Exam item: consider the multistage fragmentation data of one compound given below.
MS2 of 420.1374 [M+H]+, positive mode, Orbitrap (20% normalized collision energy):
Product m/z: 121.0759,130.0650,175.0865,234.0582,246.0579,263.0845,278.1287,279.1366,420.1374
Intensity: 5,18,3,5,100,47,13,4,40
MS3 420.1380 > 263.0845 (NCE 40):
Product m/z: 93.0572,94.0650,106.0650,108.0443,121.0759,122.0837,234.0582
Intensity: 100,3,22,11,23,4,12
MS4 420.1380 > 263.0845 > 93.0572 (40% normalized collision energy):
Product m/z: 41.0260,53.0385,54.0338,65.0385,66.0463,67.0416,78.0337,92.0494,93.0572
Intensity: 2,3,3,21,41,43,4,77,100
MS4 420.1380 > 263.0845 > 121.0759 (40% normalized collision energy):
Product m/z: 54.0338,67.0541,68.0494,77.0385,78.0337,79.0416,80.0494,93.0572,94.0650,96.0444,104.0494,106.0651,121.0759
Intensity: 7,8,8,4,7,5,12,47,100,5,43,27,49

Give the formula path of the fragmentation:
C23H22N3O3S+ -(C10H7NO)-> C13H15N2O2S+ -(C7H8NO2S)-> C6H7N+
C23H22N3O3S+ -(C10H7NO)-> C13H15N2O2S+ -(C6H6O2S)-> C7H9N2+
formula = C23H21N3O3S
smiles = C(NC(=O)Cc1c[nH]c2ccccc12)C(c1cccnc1)S(=O)(=O)c1ccccc1
